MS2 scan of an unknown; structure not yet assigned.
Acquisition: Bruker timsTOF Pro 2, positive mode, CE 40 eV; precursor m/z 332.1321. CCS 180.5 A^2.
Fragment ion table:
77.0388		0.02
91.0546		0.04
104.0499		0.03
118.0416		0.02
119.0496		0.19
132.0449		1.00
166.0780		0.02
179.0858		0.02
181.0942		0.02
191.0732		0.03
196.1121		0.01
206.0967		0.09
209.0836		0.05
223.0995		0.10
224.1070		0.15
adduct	[M+H]+
formula	C18H21NO3S
smiles	COCCS(=O)Cc1cccc(NC(=O)c2cccc(C)c2)c1
